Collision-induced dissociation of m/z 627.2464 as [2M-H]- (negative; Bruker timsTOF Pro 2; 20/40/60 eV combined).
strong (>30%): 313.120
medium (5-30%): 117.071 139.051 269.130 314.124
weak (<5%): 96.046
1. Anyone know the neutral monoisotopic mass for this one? 314.1267
2. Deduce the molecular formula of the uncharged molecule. C17H18N2O4
3. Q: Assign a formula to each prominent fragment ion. 313.120 C17H17N2O4-, 269.130 C16H17N2O2-, 139.051 C6H7N2O2-, 117.071 C9H9-
4. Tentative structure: Cc1nc(C)c(C(=O)N2CC(C(=O)O)C(c3ccccc3)C2)o1
